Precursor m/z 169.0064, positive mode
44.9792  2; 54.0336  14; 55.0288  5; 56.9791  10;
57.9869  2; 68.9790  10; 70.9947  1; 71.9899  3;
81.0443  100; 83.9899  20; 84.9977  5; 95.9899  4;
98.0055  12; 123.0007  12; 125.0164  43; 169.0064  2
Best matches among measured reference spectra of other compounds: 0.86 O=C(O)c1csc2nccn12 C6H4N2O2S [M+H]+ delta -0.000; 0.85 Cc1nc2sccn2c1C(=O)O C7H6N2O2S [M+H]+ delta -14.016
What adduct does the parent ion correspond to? [M+H]+
Neutral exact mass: 167.9993
Proposed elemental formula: C6H4N2O2S
Exercise: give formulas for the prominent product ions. 125.0164 C5H5N2S+, 123.0007 C5H3N2S+
Any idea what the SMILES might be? O=C(O)c1cn2ccnc2s1
Putative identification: IMIDAZO[2,1-B]THIAZOLE-2-CARBOXYLIC ACID
MS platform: Orbitrap ID-X
Which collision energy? NCE 60
